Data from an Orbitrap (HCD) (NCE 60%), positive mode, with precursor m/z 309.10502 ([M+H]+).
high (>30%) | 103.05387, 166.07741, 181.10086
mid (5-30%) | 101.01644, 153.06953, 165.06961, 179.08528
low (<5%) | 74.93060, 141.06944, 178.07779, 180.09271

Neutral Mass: 308.0983
Precursor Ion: C18H17N2OS+
Fragments: 181.10086 C14H13+, 166.07741 C13H10+, 103.05387 C8H7+
Formula: C18H16N2OS
Rdbe: 12
Groups: amide, benzene ring, thiazole
Smiles: CC(C(=O)Nc1nccs1)(c1ccccc1)c1ccccc1
